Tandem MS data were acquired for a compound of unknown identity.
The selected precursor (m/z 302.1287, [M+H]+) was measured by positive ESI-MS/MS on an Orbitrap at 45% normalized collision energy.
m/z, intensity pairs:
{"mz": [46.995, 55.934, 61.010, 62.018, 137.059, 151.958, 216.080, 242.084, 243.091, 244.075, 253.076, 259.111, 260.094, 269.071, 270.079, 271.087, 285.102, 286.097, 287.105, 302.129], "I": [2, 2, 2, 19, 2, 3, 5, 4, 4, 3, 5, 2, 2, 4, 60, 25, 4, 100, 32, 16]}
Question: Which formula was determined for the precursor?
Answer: C19H16N3O+
Question: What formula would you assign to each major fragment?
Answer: 287.105 C18H13N3O+; 286.097 C18H12N3O+; 271.087 C18H11N2O+; 270.079 C18H10N2O+; 253.076 C18H9N2+
Question: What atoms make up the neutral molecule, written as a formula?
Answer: C19H15N3O
Question: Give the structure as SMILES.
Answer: Nc1nc(OC)c(-c2ccccc2)c(-c2ccccc2)c1C#N
